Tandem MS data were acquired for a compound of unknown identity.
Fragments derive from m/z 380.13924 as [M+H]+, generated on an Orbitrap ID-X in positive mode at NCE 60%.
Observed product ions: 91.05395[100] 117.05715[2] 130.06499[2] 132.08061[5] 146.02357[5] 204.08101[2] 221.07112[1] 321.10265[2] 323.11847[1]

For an [M+H]+ ion, the uncharged species has mass 380.13924 - 1.0073 = 379.1320 Da.
Elemental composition C24H17N3O2 (-0.3 ppm, RDBE 18), picked from 60 formulas within 5 ppm.
Consistent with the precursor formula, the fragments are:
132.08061 C9H10N+, loss of C15H8N2O2
91.05395 C7H7+, loss of C17H11N3O2; benzyl/tropylium
Substructures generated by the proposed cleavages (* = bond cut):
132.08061 *C(=Cc1ccccc1)N(*)C
Confirmed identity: Benzomalvin B, C24H17N3O2, CN1C(=O)c2ccccc2-n2c(nc3ccccc3c2=O)C1=Cc1ccccc1
What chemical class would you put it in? Organoheterocyclic compounds > Pyrimidodiazepines
